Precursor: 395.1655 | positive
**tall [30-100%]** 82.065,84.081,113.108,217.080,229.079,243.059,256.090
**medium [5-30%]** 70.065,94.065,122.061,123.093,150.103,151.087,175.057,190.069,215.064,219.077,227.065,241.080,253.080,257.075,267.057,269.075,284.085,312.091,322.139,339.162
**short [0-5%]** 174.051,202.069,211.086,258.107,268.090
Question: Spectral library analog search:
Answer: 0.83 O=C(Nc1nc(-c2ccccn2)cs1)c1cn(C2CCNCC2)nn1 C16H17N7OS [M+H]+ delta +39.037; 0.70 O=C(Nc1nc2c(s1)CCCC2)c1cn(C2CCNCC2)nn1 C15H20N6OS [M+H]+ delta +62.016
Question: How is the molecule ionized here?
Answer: [M+H]+
Question: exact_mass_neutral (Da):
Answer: 394.1576
Question: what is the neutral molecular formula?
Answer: C20H22N6OS
Question: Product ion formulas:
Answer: 312.091 C15H14N5OS+, 243.059 C13H11N2OS+, 227.065 C13H11N2S+, 217.080 C12H13N2S+, 215.064 C12H11N2S+, 84.081 C5H10N+, 82.065 C5H8N+, 70.065 C4H8N+
Question: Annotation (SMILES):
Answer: O=C(Nc1nc(-c2ccc3c(c2)CCC3)cs1)c1cn(C2CCNCC2)nn1
Question: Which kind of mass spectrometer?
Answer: Bruker timsTOF Pro 2
Question: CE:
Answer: 40 eV
Question: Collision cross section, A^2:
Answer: 207.4
